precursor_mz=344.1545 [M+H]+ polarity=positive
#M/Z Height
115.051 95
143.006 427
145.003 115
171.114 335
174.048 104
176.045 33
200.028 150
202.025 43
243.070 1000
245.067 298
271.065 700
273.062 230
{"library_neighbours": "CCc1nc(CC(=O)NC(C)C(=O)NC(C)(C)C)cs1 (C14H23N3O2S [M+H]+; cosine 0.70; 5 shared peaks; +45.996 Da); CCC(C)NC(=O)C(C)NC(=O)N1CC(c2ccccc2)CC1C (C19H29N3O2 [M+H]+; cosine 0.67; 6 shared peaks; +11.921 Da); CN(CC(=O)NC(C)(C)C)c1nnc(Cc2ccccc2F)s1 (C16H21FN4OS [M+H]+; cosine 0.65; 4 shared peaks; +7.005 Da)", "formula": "C16H23ClFN3O2", "precursor_ion": "C16H24ClFN3O2+", "smiles": "CCC(C)NC(=O)C(C)NC(=O)N(C)Cc1ccc(Cl)c(F)c1", "instrument": "Bruker timsTOF Pro 2", "collision_energy": "20 eV", "ccs": "183.0"}
